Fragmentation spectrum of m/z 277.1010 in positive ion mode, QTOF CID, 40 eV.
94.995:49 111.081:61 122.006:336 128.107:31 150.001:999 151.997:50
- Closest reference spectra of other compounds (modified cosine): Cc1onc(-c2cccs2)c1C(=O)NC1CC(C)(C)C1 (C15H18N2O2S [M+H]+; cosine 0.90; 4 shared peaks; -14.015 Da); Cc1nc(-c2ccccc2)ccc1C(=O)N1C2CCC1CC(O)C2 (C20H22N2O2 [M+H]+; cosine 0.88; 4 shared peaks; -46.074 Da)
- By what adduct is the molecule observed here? [M+H]+
- What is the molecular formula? C14H16N2O2S
- Exercise: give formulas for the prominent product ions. 150.001 C7H4NOS+; 128.107 C7H14NO+; 122.006 C6H4NS+; 111.081 C7H11O+
- Structure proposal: O=C(NC1CC12CCOCC2)c1cc2sccc2[nH]1
